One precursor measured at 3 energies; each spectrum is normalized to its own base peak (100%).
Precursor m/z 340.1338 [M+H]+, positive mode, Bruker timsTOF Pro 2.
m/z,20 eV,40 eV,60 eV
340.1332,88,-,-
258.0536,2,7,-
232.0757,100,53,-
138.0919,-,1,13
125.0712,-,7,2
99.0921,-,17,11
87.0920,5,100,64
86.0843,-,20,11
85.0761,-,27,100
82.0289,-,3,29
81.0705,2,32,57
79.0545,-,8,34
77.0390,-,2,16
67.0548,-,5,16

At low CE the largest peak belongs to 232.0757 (C8H14N3O3S+); by high CE, 85.0761 (C4H9N2+) is largest.
{"fragments": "232.0757 C8H14N3O3S+, 138.0919 C8H12NO+, 99.0921 C5H11N2+, 87.0920 C4H11N2+, 86.0843 C4H10N2+, 85.0761 C4H9N2+, 82.0289 C4H4NO+, 81.0705 C6H9+", "formula": "C15H21N3O4S", "name": "2-(cyclopent-2-en-1-yl)-1-{4-[(1,2-oxazol-3-yl)methanesulfonyl]piperazin-1-yl}ethan-1-one", "smiles": "O=C(CC1C=CCC1)N1CCN(S(=O)(=O)Cc2ccon2)CC1"}
